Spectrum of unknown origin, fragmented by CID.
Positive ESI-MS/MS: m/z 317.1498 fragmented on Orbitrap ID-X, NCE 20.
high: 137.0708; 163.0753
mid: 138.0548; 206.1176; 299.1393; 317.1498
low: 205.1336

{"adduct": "[M+H]+", "neutral_losses": "H2O (water) to 299.1393", "formula": "C17H20N2O4", "smiles": "CCCOc1cccc(C(=O)NCCNC(=O)c2ccco2)c1"}
